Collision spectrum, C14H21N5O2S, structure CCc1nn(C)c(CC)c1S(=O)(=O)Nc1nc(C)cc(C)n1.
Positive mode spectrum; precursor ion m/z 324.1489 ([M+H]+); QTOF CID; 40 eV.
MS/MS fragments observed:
70.0656 (19)
81.0450 (3)
83.0605 (5)
95.0608 (13)
107.0604 (4)
109.0765 (18)
111.0921 (15)
122.0717 (14)
124.0877 (6)
137.1078 (25)
139.1235 (100)
153.1030 (3)
155.0638 (6)
165.0481 (4)
186.0338 (31)
201.0699 (29)
